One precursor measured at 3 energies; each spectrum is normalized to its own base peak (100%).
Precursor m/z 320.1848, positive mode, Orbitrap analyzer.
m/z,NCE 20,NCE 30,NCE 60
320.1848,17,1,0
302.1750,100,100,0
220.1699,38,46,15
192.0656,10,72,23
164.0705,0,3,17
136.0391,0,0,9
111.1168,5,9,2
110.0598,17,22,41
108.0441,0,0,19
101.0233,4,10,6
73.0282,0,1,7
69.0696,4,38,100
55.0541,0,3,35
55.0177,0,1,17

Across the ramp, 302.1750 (C18H24NO3+) is the base peak at the low end and 69.0696 (C5H9+) at the high end.
- Adduct: [M+H]+
- Fragmentation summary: 302.1750 C18H24NO3+, 220.1699 C14H22NO+, 192.0656 C10H10NO3+, 164.0705 C9H10NO2+, 110.0598 C6H8NO+, 108.0441 C6H6NO+, 101.0233 C4H5O3+, 69.0696 C5H9+
- Give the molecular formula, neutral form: C18H25NO4
- Proposed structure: O=C(O)CCC(=O)Nc1ccc(OCCC2CCCCC2)cc1
